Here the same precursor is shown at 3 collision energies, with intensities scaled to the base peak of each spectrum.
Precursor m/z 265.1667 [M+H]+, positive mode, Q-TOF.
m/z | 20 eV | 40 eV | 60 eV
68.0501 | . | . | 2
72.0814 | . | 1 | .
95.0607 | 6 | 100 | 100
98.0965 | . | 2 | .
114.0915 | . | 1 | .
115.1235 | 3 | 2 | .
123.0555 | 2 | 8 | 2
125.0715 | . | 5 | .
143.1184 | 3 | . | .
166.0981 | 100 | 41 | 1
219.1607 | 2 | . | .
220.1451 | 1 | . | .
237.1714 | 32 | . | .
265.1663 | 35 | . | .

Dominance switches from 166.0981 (C8H12N3O+) to 95.0607 (C5H7N2+) across the collision energy range.
1. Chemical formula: C13H20N4O2
2. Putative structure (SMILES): CCCC1C(=O)NCCN1C(=O)Cc1cnn(C)c1
